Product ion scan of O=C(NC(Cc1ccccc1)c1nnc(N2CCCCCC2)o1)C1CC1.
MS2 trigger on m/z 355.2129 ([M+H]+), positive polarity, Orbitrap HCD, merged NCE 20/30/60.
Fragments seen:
HIGH [over 30%]: 355.2124 [C20H27N4O2+]; 270.1599 [C16H20N3O+]; 120.0806 [C8H10N+]
MID [5 to 30%]: 287.1866 [C16H23N4O+]; 188.1070 [C12H14NO+]; 168.1131 [C8H14N3O+]; 143.1179; 126.0912; 98.0962 [C6H12N+]; 83.0852 [C6H11+]; 69.0332 [C4H5O+]; 55.0540 [C4H7+]
LOW [up to 5%]: 166.0977 [C8H12N3O+]; 100.1119 [C6H14N+]
